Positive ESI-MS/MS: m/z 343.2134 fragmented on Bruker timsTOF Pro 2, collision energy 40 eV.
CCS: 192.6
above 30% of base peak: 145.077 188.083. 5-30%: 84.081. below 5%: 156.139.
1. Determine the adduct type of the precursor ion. [M+H]+
2. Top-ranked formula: C19H26N4O2
3. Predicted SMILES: Cn1c(CNC(=O)N2CCC(OCC3CC3)CC2)nc2ccccc21
4. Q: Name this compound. 4-(cyclopropylmethoxy)-N-[(1-methyl-1H-1,3-benzodiazol-2-yl)methyl]piperidine-1-carboxamide
